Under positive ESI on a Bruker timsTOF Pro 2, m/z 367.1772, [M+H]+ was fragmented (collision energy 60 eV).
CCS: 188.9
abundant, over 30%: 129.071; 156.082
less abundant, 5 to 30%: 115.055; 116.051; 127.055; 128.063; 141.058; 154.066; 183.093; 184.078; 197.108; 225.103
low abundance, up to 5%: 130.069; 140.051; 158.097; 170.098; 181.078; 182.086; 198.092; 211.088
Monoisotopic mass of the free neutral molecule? 366.1692. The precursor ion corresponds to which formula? C20H23N4O3+. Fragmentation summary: 197.108 C13H13N2+; 184.078 C12H10NO+; 156.082 C11H10N+; 154.066 C11H8N+; 141.058 C10H7N+. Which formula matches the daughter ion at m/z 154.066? C11H8N+. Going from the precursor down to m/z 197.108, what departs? C7H10N2O3. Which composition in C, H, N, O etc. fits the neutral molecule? C20H22N4O3. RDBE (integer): 12. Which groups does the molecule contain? amide; alcohol; benzene ring; pyridine; pyrrolidine. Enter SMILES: C(=O)(c1cc2ccc(C)cc2nc1C)N1CC(O)CC1c1nnc(CC)o1.
